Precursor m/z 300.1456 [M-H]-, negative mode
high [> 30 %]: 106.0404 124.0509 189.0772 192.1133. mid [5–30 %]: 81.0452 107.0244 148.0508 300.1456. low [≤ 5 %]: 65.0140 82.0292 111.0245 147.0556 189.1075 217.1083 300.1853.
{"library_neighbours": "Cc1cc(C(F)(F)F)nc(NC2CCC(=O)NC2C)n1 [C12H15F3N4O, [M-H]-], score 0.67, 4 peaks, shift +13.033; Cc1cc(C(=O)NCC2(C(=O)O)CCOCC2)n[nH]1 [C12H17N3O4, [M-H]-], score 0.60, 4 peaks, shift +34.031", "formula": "C15H19N5O2", "smiles": "Cc1cc(=O)nc(-n2ncc(C(=O)NC3CCCC3)c2C)[nH]1", "instrument": "Orbitrap ID-X", "collision_energy": "45% (normalized)"}
